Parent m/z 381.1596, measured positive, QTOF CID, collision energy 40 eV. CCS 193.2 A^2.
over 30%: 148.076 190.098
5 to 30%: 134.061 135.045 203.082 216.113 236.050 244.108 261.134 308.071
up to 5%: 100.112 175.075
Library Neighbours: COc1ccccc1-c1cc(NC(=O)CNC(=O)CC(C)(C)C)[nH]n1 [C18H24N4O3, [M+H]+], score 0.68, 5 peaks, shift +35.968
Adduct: [M+H]+
Formula: C17H24N4O4S
Fragments: 308.071 C13H14N3O4S+, 236.050 C10H10N3O2S+, 190.098 C10H12N3O+
Smiles: O=S(=O)(c1nnc(-c2ccc(OC)cc2)n1C)C(C)C(=O)NC(C)(C)C
Name: N-tert-butyl-2-{[5-(4-methoxyphenyl)-4-methyl-4H-1,2,4-triazol-3-yl]sulfonyl}propanamide
